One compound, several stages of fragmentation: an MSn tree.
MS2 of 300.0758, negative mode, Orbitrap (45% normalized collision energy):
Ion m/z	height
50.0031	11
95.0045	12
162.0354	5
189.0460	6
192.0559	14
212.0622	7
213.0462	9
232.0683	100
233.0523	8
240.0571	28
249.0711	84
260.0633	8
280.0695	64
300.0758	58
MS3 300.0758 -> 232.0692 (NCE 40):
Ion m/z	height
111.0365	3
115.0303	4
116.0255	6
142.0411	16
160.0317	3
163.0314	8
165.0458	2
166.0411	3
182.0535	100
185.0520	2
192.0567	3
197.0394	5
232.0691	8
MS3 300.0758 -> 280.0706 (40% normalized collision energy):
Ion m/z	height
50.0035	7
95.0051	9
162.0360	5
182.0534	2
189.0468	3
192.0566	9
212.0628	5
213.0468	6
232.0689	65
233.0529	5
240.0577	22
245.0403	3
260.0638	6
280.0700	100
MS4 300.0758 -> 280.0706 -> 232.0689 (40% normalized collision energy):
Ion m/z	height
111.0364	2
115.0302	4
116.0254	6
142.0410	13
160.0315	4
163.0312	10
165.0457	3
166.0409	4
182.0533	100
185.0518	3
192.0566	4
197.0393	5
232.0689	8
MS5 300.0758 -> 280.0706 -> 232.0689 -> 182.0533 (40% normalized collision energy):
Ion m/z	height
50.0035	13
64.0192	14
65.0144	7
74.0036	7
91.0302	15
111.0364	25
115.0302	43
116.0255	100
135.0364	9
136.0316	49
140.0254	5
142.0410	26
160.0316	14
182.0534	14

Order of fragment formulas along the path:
C13H10F4N3O- -(CH2F2O)-> C12H8F2N3-
C13H10F4N3O- -(FH)-> C13H9F3N3O- -(CHFO)-> C12H8F2N3- -(C4H2)-> C8H6F2N3-
Adduct: [M-H]-
Formula: C13H11F4N3O
Smiles: O(c1ccc(Nc2cc(C(F)F)nc(C)n2)cc1)C(F)F
